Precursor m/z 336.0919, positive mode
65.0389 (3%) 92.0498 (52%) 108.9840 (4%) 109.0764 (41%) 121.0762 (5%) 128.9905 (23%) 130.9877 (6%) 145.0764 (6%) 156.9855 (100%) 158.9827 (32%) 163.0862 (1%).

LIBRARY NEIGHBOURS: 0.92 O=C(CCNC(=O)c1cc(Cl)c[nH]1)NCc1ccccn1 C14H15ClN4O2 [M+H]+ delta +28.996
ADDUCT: [M+H]+
NEUTRAL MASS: 335.0837
FORMULA: C16H15ClFN3O2
FRAGMENTS: 156.9855 C7H3ClFO+; 145.0764 C9H9N2+; 128.9905 C6H3ClF+; 109.0764 C6H9N2+; 92.0498 C6H6N+
SMILES: c1(C(=O)NCCC(=O)Nc2ccc(C)cn2)ccc(Cl)cc1F
INSTRUMENT: Bruker timsTOF Pro 2
COLLISION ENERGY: 60 eV
CCS: 178.1
